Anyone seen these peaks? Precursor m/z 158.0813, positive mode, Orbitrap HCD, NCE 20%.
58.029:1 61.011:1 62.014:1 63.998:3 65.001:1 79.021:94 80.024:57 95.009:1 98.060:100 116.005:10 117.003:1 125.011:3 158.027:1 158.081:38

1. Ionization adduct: [M+H]+
2. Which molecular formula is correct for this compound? C7H11NO3
3. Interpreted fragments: 98.060 C5H8NO+
4. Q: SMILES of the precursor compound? CN1C(=O)CCC1CC(=O)O
